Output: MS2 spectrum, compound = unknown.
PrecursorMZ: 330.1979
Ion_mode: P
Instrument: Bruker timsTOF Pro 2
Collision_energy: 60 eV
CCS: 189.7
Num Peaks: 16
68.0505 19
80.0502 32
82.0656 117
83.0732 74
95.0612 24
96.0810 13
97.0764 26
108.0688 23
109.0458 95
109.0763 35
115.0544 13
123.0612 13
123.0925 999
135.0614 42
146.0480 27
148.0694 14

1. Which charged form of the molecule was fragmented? [M+H]+
2. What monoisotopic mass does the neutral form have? 329.1903
3. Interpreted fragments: 135.0614 C9H8F+, 109.0763 C6H9N2+, 109.0458 C7H6F+, 83.0732 C5H9N+, 82.0656 C5H8N+
4. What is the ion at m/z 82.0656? C5H8N+
5. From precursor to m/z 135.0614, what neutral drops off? C10H17N3O
6. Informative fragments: 109.0458 = fluorobenzyl
7. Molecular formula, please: C19H24FN3O
8. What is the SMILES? Cc1n[nH]c(C)c1C(C)C(=O)N1CC(c2ccc(F)cc2)CC1C
9. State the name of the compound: 2-(3,5-dimethyl-1H-pyrazol-4-yl)-1-[4-(4-fluorophenyl)-2-methylpyrrolidin-1-yl]propan-1-one
